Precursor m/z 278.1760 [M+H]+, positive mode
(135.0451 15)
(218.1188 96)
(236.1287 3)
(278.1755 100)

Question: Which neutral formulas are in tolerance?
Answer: C13H24FNO4 (-0.8 ppm), C9H23N7OS (+0.9 ppm), C16H23NO3 (+3.4 ppm), C13H27NO3S (-8.8 ppm), C11H21F2N5O (-9.7 ppm); 10 CHNOPSFCl formulas within 10 ppm
Question: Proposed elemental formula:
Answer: C16H23NO3
Question: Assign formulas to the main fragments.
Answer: 236.1287 C13H18NO3+, 218.1188 C13H16NO2+, 135.0451 C8H7O2+
Question: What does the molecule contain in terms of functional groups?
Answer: carboxylic acid; tertiary amine; benzene ring; piperidine
Question: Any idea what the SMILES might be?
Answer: CC(C)OC1CCCN(Cc2ccc(C(=O)O)cc2)C1
Question: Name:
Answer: 4-{[3-(propan-2-yloxy)piperidin-1-yl]methyl}benzoic acid
Question: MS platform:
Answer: Bruker timsTOF Pro 2
Question: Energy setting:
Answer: 20 eV
Question: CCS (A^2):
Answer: 168.4
